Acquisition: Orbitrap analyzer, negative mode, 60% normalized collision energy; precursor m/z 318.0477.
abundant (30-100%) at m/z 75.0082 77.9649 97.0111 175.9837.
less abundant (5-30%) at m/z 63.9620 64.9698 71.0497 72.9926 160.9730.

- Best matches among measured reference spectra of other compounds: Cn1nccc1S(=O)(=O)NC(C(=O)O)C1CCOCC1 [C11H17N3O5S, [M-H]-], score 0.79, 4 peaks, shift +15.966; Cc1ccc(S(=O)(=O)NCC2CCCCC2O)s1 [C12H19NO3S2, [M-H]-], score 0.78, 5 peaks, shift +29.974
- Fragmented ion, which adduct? [M-H]-
- Formula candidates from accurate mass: C12H17NO5S2 (+0.5 ppm), C18H7F2N3O (-2.3 ppm), C10H9ClF3N7 (-3.2 ppm); 35 CHNOPSFCl formulas within 5 ppm
- What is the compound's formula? C12H17NO5S2
- Label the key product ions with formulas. 175.9837 C5H6NO2S2-, 160.9730 C5H5O2S2-, 97.0111 C5H5S-, 77.9649 NO2S-, 75.0082 C2H3O3-, 71.0497 C4H7O-, 64.9698 HO2S-, 63.9620 O2S-
- What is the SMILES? Cc1ccsc1S(=O)(=O)N1CCC(OCC(=O)O)CC1
